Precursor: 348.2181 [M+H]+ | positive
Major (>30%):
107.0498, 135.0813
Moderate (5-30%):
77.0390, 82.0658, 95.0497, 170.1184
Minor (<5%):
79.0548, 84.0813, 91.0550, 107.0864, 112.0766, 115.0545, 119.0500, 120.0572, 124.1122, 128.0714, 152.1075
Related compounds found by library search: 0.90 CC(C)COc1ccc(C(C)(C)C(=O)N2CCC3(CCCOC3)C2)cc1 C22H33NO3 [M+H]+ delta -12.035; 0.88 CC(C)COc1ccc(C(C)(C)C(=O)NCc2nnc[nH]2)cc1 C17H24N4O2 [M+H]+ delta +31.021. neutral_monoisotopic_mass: 347.2097. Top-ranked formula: C20H29NO4. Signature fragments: 84.0813 = tetrahydropyridinium (piperidine type), 77.0390 = phenyl. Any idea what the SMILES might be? c1cc(OCC(C)C)ccc1C(C)(C)C(=O)N1CCC(C(=O)O)CC1. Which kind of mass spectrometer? Bruker timsTOF Pro 2. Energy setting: 60 eV. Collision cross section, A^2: 190.9.
